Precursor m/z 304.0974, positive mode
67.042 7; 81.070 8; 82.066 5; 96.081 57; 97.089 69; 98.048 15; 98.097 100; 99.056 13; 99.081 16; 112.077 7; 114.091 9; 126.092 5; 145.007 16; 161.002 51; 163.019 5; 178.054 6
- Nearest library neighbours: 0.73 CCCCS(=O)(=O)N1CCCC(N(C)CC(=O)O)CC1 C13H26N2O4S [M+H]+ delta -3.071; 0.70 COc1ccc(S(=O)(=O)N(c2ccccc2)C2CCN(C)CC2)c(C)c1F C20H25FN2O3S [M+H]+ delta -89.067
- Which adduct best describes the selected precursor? [M+H]+
- Which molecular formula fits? C11H17N3O5S
- Output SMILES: CCC1(C(=O)O)CCCN1S(=O)(=O)c1c(N)noc1C
- Which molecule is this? 1-[(3-amino-5-methyl-1,2-oxazol-4-yl)sulfonyl]-2-ethylpyrrolidine-2-carboxylic acid
- Instrument: Bruker timsTOF Pro 2
- Energy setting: 40 eV
- Collision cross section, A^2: 161.8
